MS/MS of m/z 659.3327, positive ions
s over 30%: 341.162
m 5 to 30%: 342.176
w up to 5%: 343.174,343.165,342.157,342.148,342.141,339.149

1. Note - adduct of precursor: [2M+Na]+
2. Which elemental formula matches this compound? C21H22N2O
3. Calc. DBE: 12
4. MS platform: Bruker timsTOF Pro 2
5. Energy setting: 20 eV
6. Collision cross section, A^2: 247.1
